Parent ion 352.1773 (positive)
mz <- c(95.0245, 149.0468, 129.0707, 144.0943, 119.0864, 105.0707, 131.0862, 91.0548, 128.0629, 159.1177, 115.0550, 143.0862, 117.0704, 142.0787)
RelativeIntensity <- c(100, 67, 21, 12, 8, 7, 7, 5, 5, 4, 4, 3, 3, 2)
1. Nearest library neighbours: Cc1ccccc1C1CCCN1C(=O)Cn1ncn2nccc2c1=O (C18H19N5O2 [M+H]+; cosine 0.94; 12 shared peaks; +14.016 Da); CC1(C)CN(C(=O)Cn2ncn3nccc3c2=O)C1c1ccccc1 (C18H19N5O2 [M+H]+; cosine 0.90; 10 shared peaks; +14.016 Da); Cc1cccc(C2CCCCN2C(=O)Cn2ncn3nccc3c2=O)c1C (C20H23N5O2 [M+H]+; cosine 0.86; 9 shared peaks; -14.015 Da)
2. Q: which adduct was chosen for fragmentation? [M+H]+
3. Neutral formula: C19H21N5O2
4. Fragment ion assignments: 149.0468 C6H5N4O+; 144.0943 C11H12+; 131.0862 C10H11+; 129.0707 C10H9+; 128.0629 C10H8+; 119.0864 C9H11+; 105.0707 C8H9+; 91.0548 C7H7+
5. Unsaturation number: 12
6. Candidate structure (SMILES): Cc1ccc(C)c(C2CCCN2C(=O)Cn2ncn3nccc3c2=O)c1
7. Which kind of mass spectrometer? Bruker timsTOF Pro 2
8. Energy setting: 60 eV
9. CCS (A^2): 181.4
